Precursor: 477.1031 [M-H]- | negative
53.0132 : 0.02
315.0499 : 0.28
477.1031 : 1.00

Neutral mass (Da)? 478.1111
What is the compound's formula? C22H22O12
Predicted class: Flavonoids
Elucidated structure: COc1c(OC2OC(CO)C(O)C(O)C2O)cc2oc(-c3ccc(O)c(O)c3)cc(=O)c2c1O
Compound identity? Nepitrin
Organisms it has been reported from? Salvia rosmarinus, Pentanema britannicum and others
MS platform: Orbitrap ID-X
Which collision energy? 20% (normalized)
